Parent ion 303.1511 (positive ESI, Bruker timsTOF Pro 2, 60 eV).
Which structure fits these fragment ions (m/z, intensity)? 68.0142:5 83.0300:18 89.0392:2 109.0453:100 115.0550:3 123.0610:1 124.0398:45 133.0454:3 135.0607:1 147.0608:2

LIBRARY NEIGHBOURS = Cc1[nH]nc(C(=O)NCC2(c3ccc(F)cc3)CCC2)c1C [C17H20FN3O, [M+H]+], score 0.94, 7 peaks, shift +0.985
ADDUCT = [M+H]+
FORMULA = C17H19FN2O2
DIAGNOSTIC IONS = 109.0453 = fluorobenzyl
RDBE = 9
GROUPS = amide, benzene ring, aryl fluoride
SMILES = CCc1ocnc1C(=O)NC1(Cc2cccc(F)c2)CCC1
NAME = 5-ethyl-N-{1-[(3-fluorophenyl)methyl]cyclobutyl}-1,3-oxazole-4-carboxamide
